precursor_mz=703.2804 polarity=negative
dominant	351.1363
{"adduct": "[2M-H]-", "formula": "C17H21FN2O5", "instrument": "Bruker timsTOF Pro 2", "collision_energy": "20 eV", "ccs": "259.8"}
